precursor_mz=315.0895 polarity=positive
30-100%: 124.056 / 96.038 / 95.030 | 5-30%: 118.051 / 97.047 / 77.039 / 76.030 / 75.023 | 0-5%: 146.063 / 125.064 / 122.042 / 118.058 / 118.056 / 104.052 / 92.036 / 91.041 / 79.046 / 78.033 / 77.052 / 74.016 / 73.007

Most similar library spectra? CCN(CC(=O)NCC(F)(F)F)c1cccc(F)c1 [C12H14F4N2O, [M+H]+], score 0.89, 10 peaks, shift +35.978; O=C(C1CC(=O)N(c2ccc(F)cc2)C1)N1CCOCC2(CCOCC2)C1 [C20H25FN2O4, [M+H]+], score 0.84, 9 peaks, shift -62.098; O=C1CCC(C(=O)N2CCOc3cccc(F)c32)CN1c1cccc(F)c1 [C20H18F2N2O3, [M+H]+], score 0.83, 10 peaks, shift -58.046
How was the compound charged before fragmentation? [M+H]+
Which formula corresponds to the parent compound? C15H11FN4O3
What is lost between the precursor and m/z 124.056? C8H5N3O3
Fingerprint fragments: 77.039 = phenyl
Predicted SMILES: O=[N+]([O-])c1cccc(-c2noc(CNc3cccc(F)c3)n2)c1
Instrument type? Bruker timsTOF Pro 2
Which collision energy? 60 eV
Collision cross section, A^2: 179.5
